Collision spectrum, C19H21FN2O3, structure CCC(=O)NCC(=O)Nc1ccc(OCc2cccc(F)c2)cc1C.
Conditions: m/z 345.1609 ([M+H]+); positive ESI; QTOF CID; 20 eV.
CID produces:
86.059,15%  114.056,30%  232.114,100%  242.099,3%  289.135,11%
CCS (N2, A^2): 267.5
